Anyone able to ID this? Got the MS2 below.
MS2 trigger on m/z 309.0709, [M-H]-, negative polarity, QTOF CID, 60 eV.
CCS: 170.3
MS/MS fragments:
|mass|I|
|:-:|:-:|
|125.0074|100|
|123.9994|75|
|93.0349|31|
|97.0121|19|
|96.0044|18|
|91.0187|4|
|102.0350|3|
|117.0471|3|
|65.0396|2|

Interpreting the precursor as [M-H]- gives M = 309.0709 + 1.0073, i.e. 310.0782 Da.
Elemental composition C17H14N2O2S (+1.9 ppm, RDBE 12), picked from 67 formulas within 10 ppm.
Identify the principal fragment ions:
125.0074 C6H5OS-, loss of C11H8N2O
123.9994 C6H4OS-, loss of C11H9N2O
102.0350 C7H4N-, loss of C10H9NO2S
97.0121 C5H5S-, loss of C12H8N2O2
96.0044 C5H4S-, loss of C12H9N2O2
93.0349 C6H5O-, loss of C11H8N2OS
91.0187 C6H3O-, loss of C11H10N2OS
Which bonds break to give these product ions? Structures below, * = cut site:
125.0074 *Sc1ccccc1O
123.9994 *Sc1ccccc1O
102.0350 *c1ccc(C#N)cc1
93.0349 *c1ccccc1O
Verdict: N#Cc1ccc(N2CCC(Sc3ccccc3O)C2=O)cc1 (formula C17H14N2O2S).
